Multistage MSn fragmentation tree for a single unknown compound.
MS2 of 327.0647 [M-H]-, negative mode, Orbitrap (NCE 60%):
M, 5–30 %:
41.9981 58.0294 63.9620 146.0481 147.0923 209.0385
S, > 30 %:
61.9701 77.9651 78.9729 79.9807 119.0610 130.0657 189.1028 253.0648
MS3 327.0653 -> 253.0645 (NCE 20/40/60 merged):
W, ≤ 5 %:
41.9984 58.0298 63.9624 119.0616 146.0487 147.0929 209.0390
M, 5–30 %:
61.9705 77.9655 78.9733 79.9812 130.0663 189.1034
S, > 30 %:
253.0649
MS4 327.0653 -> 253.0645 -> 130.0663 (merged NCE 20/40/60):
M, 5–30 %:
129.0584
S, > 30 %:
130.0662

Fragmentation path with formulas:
C13H15N2O6S- -(C2H2O3)-> C11H13N2O3S- -(C2H5NO3S)-> C9H8N-
formula	C13H16N2O6S
smiles	CC(=O)N1CCCc2cc(S(=O)(=O)NOCC(=O)O)ccc21
